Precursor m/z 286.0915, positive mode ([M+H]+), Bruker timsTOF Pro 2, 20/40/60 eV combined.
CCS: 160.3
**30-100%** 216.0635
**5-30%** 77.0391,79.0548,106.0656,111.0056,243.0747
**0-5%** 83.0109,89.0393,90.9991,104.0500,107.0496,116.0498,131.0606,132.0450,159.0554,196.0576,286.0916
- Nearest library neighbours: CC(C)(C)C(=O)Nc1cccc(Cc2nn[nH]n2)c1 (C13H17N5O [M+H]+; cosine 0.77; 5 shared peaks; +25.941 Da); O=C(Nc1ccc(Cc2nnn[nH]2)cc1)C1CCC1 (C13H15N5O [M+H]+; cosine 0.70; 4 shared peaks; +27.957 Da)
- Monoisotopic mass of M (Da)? 285.0837
- So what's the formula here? C11H10F3N5O
- Major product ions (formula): 216.0635 C10H9F3NO+, 106.0656 C7H8N+, 77.0391 C6H5+
- What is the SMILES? O=C(CC(F)(F)F)Nc1cccc(Cc2nn[nH]n2)c1
